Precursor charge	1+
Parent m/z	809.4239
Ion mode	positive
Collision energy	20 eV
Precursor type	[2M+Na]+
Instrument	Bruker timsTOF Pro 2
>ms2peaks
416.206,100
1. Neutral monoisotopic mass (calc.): 393.2165
2. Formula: C22H27N5O2
3. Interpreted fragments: 416.206 C22H27N5NaO2+
